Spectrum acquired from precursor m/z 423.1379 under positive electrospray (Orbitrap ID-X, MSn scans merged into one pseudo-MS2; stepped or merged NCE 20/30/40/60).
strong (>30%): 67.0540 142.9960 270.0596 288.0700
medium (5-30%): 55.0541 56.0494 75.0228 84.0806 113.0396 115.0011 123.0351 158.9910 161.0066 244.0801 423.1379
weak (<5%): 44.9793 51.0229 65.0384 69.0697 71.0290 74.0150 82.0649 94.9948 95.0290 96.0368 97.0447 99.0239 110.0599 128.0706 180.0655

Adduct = [M+H]+
Neutral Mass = 422.1312
Formula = C20H23FN2O5S
Rdbe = 10
Groups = sulfone; methoxy; urea; benzene ring; piperidine; aryl fluoride
Smiles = c1cc(F)ccc1S(=O)(=O)C1CCN(C(=O)Nc2cccc(OC)c2OC)CC1
